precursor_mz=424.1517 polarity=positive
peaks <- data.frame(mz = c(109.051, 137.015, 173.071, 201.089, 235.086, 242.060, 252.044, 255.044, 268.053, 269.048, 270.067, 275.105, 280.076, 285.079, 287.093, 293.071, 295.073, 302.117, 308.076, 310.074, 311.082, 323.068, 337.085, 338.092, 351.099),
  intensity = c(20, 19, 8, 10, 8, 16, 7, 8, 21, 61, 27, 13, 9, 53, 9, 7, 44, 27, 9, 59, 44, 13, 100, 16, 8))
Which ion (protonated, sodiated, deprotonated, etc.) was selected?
[M+H]+
What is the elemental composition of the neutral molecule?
C22H22ClN5O2
Which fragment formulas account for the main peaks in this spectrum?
337.085 C18H14ClN4O+; 310.074 C17H13ClN3O+; 285.079 C16H14ClN2O+
What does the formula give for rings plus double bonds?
14
Compound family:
1,4-benzodiazepines
Compound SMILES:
CCNC(=O)CC1N=C(c2ccc(Cl)cc2)c2cc(OC)ccc2-n2c(C)nnc21
Instrument:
Orbitrap ID-X
Which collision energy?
NCE 60
